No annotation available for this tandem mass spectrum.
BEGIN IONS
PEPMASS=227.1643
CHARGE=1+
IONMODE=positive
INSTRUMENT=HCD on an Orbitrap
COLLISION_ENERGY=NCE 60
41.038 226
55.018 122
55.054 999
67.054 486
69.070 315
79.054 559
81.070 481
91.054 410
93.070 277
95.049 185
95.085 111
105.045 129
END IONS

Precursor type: [M+H]+. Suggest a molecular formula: C13H22O3. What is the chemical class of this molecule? Lipids and lipid-like molecules > Fatty Acyls > Fatty alcohols. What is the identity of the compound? (2S)-2-[(6S)-7-hydroxy-6-methyloctyl]-2H-furan-5-one. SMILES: CC(O)C(C)CCCCCC1C=CC(=O)O1.
